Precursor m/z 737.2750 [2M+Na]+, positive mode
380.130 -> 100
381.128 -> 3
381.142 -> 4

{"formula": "C15H18F3N5O2", "instrument": "Bruker timsTOF Pro 2", "collision_energy": "20/40/60 eV combined", "ccs": "245.5"}
